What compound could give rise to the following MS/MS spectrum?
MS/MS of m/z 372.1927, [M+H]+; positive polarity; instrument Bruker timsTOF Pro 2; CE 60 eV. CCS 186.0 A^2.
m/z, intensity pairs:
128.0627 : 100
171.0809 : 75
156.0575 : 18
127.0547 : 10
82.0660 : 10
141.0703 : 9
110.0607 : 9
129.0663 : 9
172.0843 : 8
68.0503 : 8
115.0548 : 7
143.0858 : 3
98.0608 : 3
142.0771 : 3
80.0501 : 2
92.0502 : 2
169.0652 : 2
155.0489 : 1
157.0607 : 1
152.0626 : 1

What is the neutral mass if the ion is [M+H]+? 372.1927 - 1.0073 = 371.1854 Da.
Note: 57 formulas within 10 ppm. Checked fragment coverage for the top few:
C13H25N9O2S +0.6 ppm, 99%
C20H25N3O4 +2.5 ppm, 99%
C14H26N7O3P +5.3 ppm, 99%
Candidate C20H25N3O4 preferred (+2.5 ppm, RDBE 10); candidates such as C13H25N9O2S achieve the same coverage only with more heteroatom kinds.
How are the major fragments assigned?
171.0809 C12H11O+, loss of C8H15N3O3
141.0703 C11H9+, loss of C9H17N3O4
128.0627 C10H8+, loss of C10H18N3O4
127.0547 C10H7+, loss of C10H19N3O4
110.0607 C6H8NO+, loss of C14H18N2O3
82.0660 C5H8N+, loss of C15H18N2O4
68.0503 C4H6N+, loss of C16H20N2O4
Product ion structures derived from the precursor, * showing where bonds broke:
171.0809 *Cc1cc(OC)c2ccccc2c1
141.0703 *Cc1cc(*)c2ccccc2c1
128.0627 *c1cc(*)c2ccccc2c1
127.0547 *c1cc(*)c2ccccc2c1
The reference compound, CNC(=O)CC1CN(C(=O)NCc2cc(OC)c3ccccc3c2)CC1O, has the formula C20H25N3O4.
